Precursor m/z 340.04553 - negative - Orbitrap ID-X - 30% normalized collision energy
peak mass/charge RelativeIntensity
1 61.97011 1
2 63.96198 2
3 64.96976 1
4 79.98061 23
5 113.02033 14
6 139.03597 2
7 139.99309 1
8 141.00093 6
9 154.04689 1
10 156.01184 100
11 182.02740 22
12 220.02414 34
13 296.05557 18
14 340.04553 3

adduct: [M-H]-
formula: C15H13F2NO4S
smiles: O=S(=O)(NC(C)c1cc(F)ccc1F)c1cccc(C(=O)O)c1
